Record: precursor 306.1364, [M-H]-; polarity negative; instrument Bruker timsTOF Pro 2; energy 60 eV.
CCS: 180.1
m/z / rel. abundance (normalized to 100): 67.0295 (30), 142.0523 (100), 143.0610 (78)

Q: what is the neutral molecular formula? C17H17N5O. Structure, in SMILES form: CNC(=O)c1cccnc1NCc1ccc(-n2cccn2)cc1.
